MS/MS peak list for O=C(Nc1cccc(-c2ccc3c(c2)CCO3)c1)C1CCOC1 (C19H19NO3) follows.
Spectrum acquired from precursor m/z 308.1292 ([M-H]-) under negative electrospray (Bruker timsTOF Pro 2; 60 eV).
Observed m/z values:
{276.102, 2} (C18H14NO2-) / {236.072, 7} (C15H10NO2-) / {210.093, 100} (C14H12NO-) / {209.085, 32} (C14H11NO-) / {208.076, 12} (C14H10NO-) / {194.060, 2} (C13H8NO-) / {182.074, 13} (C13H10O-) / {182.060, 5} (C12H8NO-) / {143.050, 6} (C10H7O-) / {119.050, 11} (C8H7O-)
CCS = 185.5
